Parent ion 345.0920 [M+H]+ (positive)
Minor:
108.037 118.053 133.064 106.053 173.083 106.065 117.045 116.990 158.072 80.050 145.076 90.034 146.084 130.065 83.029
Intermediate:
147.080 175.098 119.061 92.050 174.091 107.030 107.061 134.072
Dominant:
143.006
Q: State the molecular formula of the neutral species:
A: C17H14ClFN4O
Q: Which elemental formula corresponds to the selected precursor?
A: C17H15ClFN4O+
Q: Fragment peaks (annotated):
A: 175.098 C9H11N4+; 143.006 C7H5ClF+; 108.037 C7H5F+; 107.030 C7H4F+; 92.050 C6H6N+
Q: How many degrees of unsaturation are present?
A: 12
Q: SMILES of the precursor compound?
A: Cc1nc(-c2cccc(NC(=O)Cc3ccc(F)cc3Cl)c2)n[nH]1
Q: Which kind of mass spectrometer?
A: Bruker timsTOF Pro 2
Q: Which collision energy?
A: 60 eV
Q: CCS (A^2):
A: 186.7
